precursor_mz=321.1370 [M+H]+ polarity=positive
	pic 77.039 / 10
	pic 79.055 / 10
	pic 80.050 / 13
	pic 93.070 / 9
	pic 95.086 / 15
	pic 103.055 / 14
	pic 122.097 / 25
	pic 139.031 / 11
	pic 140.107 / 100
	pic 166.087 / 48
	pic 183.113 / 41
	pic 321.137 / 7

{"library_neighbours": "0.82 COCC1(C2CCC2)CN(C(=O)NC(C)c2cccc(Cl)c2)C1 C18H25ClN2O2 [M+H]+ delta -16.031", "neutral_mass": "320.1292", "formula": "C17H21ClN2O2", "fragments": "183.113 C9H15N2O2+; 166.087 C9H12NO2+; 140.107 C8H14NO+", "groups": "urea, benzene ring, pyrrolidine, aryl chloride", "smiles": "CC(NC(=O)N1CC2C3CCC(O3)C2C1)c1cccc(Cl)c1", "name": "N-[1-(3-chlorophenyl)ethyl]-10-oxa-4-azatricyclo[5.2.1.0,2,6]decane-4-carboxamide", "instrument": "Bruker timsTOF Pro 2", "collision_energy": "stepped 20/40/60 eV", "ccs": "176.6"}
